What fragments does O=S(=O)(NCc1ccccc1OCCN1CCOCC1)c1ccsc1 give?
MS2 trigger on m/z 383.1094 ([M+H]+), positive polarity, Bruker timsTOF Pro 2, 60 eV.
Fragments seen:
| m/z | rel. int. | ion |
|---|---|---|
| 70.0663 | 7 | C4H8N+ |
| 84.0813 | 19 | C5H10N+ |
| 85.0530 | 14 | C4H7NO+ |
| 86.0972 | 3 | C5H12N+ |
| 91.0549 | 23 | C7H7+ |
| 98.0610 | 3 | C5H8NO+ |
| 105.0707 | 4 | C8H9+ |
| 107.0493 | 5 | C7H7O+ |
| 112.0761 | 28 | C6H10NO+ |
| 114.0922 | 100 | C6H12NO+ |
| 135.0810 | 5 | C9H11O+ |
| 146.9577 | 3 | C4H3O2S2+ |
CCS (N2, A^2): 182.5
